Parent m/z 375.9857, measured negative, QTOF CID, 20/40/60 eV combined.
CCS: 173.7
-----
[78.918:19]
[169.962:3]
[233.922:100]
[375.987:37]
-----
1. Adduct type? [M-H]-
2. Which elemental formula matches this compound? C13H16BrNO5S
3. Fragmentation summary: 233.922 C6H5BrNO2S-, 78.918 Br-
4. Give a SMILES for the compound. O=C(O)C1(CNS(=O)(=O)c2ccc(Br)cc2)CCOCC1
